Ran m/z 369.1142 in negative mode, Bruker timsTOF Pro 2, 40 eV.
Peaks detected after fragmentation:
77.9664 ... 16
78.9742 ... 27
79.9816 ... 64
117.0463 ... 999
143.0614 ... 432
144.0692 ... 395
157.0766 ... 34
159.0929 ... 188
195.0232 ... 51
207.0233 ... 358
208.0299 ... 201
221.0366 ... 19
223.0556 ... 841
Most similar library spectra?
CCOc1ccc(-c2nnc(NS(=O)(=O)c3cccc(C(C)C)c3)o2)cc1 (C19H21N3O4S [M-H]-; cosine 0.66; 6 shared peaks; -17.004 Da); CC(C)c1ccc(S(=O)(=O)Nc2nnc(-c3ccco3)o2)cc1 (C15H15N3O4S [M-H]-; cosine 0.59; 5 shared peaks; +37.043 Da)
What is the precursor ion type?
[M-H]-
Candidate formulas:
C17H18N6O2S (+0.8 ppm), C22H23FS2 (-2.8 ppm), C10H23N6O5PS (+7.2 ppm), C10H19FN6O8 (-9.1 ppm); 121 CHNOPSFCl formulas within 10 ppm
Which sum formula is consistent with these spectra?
C17H18N6O2S
Write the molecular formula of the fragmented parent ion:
C17H17N6O2S-
Unsaturation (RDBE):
12
Canonical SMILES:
CC1Cc2cc(S(N)(=O)=O)ccc2N1Cc1nnnn1-c1ccccc1
